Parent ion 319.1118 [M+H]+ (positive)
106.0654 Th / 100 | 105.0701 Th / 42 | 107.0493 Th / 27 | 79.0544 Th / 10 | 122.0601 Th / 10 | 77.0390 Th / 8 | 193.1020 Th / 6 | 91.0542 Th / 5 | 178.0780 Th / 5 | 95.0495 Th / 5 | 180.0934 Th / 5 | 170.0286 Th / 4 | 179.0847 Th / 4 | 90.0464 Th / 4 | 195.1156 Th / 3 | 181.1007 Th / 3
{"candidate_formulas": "C16H18N2O3S (+2.2 ppm), C15H20ClFO4 (+3.5 ppm), C13H17ClF2N4O (-4.3 ppm), C10H20F2N2O5S (-5.0 ppm), C18H16F2O3 (-7.0 ppm); 66 CHNOPSFCl formulas within 10 ppm", "formula": "C16H18N2O3S", "fragments": "170.0286 C7H8NO2S+; 106.0654 C7H8N+; 105.0701 C8H9+; 91.0542 C7H7+; 90.0464 C7H6+; 79.0544 C6H7+; 77.0390 C6H5+", "diagnostic_ions": "91.0542 = benzyl/tropylium; 77.0390 = phenyl", "smiles": "Cc1ccccc1CC(=O)NCc1ccc(S(N)(=O)=O)cc1", "instrument": "Bruker timsTOF Pro 2", "collision_energy": "40 eV", "ccs": "181.4"}
